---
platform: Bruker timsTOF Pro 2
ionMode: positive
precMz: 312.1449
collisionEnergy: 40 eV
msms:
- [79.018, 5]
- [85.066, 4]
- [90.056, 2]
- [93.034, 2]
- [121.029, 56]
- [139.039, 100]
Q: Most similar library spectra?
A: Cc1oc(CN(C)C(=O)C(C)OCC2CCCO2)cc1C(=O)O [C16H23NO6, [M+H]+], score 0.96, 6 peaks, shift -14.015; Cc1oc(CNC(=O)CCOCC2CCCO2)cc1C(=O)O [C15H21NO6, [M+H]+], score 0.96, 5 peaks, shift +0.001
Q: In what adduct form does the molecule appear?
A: [M+H]+
Q: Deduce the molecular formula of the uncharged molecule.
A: C15H21NO6
Q: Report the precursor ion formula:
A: C15H22NO6+
Q: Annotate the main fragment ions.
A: 139.039 C7H7O3+, 121.029 C7H5O2+, 85.066 C5H9O+, 79.018 C5H3O+
Q: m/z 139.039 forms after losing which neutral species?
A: C8H15NO3
Q: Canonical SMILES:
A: OC(=O)c1cc(CN(C)C(=O)COCC2CCCO2)oc1C
